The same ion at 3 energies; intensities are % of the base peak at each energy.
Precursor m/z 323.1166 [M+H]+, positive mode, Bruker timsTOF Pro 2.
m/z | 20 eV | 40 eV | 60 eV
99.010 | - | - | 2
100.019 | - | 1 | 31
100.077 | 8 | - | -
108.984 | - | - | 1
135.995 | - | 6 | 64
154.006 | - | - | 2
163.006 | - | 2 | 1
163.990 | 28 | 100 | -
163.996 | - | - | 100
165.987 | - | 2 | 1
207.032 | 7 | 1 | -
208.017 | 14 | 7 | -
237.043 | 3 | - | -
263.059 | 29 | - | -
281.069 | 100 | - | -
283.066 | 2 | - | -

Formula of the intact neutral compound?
C16H19ClN2O3
Can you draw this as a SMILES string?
CC(C)OCC1CN(C(=O)c2cc(C#N)ccc2Cl)CCO1
